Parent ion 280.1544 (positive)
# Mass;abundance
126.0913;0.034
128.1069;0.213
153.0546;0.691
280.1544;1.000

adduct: [M+H]+
formula: C15H21NO4
precursor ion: C15H22NO4+
fragments: 153.0546 C8H9O3+; 128.1069 C7H14NO+; 126.0913 C7H12NO+
smiles: C1CCN(Cc2cc(C(=O)O)oc2CC)C2CCOC12
name: rac-4-{[(3aR,7aR)-octahydrofuro[3,2-b]pyridin-4-yl]methyl}-5-ethylfuran-2-carboxylic acid
instrument: Orbitrap ID-X
collision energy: 15% (normalized)
